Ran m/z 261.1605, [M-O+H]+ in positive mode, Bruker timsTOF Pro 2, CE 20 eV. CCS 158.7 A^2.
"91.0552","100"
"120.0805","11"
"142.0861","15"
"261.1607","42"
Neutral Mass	276.1474
Formula	C15H20N2O3
Fragments	142.0861 C7H12NO2+, 120.0805 C8H10N+, 91.0552 C7H7+
Rdbe	7
Name	3-(methoxymethyl)-N-(2-oxoazepan-3-yl)benzamide
Smiles	COCc1cccc(C(=O)NC2CCCCNC2=O)c1
